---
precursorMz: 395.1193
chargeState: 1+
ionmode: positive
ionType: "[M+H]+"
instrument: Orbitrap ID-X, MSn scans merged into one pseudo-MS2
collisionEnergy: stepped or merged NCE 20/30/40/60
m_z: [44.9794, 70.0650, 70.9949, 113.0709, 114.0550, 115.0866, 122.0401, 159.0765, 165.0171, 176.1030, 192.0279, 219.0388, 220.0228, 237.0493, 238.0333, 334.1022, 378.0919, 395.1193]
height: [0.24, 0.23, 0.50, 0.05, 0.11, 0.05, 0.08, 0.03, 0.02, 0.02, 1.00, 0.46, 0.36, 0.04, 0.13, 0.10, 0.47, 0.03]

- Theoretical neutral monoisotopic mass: 394.1111
- Neutral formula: C17H19FN4O4S
- For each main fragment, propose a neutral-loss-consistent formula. 378.0919 C17H17FN3O4S+; 220.0228 C11H7FNOS+; 219.0388 C11H8FN2S+; 192.0279 C10H7FNS+; 70.0650 C4H8N+
- Precursor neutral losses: H3N (ammonia) to 378.0919
- double_bond_equivalents: 10
- Propose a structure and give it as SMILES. NC(=O)NCCCC(NC(=O)Cc1csc(-c2ccccc2F)n1)C(=O)O
